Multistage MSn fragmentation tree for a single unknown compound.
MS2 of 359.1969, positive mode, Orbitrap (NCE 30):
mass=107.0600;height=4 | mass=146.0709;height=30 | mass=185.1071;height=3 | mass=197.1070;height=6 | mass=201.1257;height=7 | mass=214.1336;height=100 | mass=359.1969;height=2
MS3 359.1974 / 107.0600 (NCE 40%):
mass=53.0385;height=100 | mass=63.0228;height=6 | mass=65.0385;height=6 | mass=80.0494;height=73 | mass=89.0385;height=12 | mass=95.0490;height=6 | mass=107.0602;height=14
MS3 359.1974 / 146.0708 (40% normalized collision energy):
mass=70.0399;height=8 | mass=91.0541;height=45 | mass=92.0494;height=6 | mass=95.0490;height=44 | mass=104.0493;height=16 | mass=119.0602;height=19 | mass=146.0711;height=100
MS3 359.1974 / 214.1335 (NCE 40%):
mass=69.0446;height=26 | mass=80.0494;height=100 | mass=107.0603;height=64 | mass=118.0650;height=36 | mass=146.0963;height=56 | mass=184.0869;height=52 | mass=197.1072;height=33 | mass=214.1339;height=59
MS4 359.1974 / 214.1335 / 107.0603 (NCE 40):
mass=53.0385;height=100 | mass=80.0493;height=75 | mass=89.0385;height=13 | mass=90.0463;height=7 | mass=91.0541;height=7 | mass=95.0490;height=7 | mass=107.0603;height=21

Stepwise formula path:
C21H23N6+, minus C15H16N4 gives C6H7N2+
C21H23N6+, minus C13H15N3 gives C8H8N3+
C21H23N6+, minus C8H7N3 gives C13H16N3+, minus C7H9N gives C6H7N2+
- Identify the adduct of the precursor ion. [M+H]+
- Deduce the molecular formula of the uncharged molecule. C21H22N6
- Give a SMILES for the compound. CCc1c(NCc2ncnn2-c2ccccc2)cnn1-c1ccccc1C
